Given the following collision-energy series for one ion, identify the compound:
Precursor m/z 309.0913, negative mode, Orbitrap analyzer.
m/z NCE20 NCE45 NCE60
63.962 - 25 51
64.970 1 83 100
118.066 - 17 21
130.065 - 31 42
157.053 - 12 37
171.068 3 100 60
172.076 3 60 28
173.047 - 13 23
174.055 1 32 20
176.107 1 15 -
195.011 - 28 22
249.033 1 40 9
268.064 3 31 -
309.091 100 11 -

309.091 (C14H17N2O4S-) is most intense at low collision energy but is overtaken by 64.970 (HO2S-) at high collision energy.
ADDUCT	[M-H]-
FRAGMENTS	249.033 C11H9N2O3S-, 195.011 C9H7O3S-, 172.076 C11H10NO-, 130.065 C9H8N-, 64.970 HO2S-, 63.962 O2S-
FORMULA	C14H18N2O4S
NAME	4-(3,5-DIMETHYL-1,2-OXAZOL-4-YL)-N-(2-METHOXYETHYL)BENZENE-1-SULFONAMIDE
SMILES	c1(-c2ccc(S(=O)(=O)NCCOC)cc2)c(C)noc1C
